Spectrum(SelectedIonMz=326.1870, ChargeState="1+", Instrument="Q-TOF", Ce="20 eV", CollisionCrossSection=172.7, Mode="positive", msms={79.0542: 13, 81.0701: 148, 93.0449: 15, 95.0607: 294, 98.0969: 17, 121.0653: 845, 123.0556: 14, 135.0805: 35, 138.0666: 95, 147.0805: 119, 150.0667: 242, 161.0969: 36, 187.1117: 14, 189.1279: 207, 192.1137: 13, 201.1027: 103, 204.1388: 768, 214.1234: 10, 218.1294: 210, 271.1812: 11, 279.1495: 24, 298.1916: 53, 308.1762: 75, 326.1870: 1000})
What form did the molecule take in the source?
[M+H]+
What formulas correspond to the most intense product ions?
218.1294 C12H16N3O+; 204.1388 C13H18NO+; 189.1279 C13H17O+; 150.0667 C7H8N3O+; 147.0805 C10H11O+; 121.0653 C8H9O+; 95.0607 C5H7N2+; 81.0701 C6H9+
What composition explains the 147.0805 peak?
C10H11O+
Write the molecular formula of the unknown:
C19H23N3O2
What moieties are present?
amide, methoxy, benzene ring, pyrimidine
Elucidated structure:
c1cnc(C)nc1C(=O)N1CCCCCC1c1ccc(OC)cc1
What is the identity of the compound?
2-(4-methoxyphenyl)-1-(2-methylpyrimidine-4-carbonyl)azepane
